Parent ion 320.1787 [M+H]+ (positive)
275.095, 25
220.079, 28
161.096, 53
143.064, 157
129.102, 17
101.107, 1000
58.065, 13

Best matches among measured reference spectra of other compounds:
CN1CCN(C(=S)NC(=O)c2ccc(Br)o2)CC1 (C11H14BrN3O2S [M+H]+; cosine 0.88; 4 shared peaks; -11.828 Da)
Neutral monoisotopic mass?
319.1718
Formulas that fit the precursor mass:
C16H27ClFNO2 (0.0 ppm), C15H27FNO3P (+0.5 ppm), C17H25N3OS (-1.3 ppm), C19H26ClNO (+3.5 ppm), C9H24ClF2N7O (+4.8 ppm); 11 CHNOPSFCl formulas within 5 ppm
Chemical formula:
C17H25N3OS
Putative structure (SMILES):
CN1CCN(C(=S)NC(=O)c2ccc(C(C)(C)C)cc2)CC1
Instrument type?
Orbitrap ID-X
Collision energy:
NCE 30%
